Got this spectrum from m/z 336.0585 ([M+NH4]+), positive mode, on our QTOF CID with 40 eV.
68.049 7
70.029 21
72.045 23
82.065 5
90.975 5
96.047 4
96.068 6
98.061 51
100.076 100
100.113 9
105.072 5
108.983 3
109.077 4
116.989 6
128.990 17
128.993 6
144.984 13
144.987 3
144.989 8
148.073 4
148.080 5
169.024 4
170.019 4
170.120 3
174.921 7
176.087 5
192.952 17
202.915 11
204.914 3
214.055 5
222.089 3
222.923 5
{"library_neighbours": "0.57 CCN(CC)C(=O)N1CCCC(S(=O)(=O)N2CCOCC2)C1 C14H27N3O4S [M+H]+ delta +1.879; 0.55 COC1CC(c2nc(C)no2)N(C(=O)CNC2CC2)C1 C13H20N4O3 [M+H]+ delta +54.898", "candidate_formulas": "C11H9F6O2P (+0.8 ppm), C12H12ClFN2O3S (+1.7 ppm), C10H14ClF3N2S2 (+2.4 ppm), C7H7ClF4N6O2 (-2.6 ppm), C10H16Cl2O7 (-8.3 ppm); 94 CHNOPSFCl formulas within 10 ppm", "formula": "C12H12ClFN2O3S", "fragments": "100.076 C5H10NO+; 98.061 C5H8NO+; 70.029 C3H4NO+", "smiles": "CN(C1(C#N)CCOC1)S(=O)(=O)c1c(F)cccc1Cl"}
